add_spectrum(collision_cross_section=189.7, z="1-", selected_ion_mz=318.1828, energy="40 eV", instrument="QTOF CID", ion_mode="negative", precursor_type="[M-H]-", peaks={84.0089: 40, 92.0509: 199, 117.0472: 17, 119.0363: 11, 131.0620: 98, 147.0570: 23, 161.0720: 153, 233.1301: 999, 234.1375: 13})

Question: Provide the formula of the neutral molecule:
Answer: C17H25N3O3
Question: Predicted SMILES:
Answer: CC(C)NC(=O)Nc1ccc(C(=O)N2CCOCC2(C)C)cc1
